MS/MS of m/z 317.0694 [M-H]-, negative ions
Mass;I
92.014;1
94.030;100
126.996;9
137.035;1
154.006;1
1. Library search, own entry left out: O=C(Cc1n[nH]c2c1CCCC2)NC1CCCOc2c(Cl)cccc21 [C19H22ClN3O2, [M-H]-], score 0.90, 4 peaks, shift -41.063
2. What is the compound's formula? C16H15ClN2O3
3. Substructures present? amide; benzene ring; pyridine; aryl chloride
4. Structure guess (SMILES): O=C(NC1CCCOc2cc(Cl)ccc21)c1cccc(=O)[nH]1
5. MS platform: Bruker timsTOF Pro 2
6. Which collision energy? 40 eV
7. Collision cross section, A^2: 175.2
